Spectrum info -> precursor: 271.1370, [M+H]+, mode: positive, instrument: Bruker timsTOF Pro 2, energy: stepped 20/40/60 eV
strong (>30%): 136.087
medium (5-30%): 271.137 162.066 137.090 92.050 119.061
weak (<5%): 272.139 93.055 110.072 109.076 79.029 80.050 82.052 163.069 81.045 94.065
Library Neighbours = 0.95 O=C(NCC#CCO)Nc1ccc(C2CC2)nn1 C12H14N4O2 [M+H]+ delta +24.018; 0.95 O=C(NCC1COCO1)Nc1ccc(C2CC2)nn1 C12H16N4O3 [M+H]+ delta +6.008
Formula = C12H16F2N4O
Precursor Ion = C12H17F2N4O+
Smiles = CC(NC(=O)Nc1ccc(C2CC2)nn1)C(C)(F)F
